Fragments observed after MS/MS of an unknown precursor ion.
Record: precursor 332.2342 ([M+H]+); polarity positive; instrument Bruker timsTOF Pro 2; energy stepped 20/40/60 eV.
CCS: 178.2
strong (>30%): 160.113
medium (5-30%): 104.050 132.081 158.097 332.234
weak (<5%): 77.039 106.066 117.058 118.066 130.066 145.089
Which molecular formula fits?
C19H29N3O2
Please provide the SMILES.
CN(CC(O)CN1CCCC1=O)C1CCCN(c2ccccc2)C1
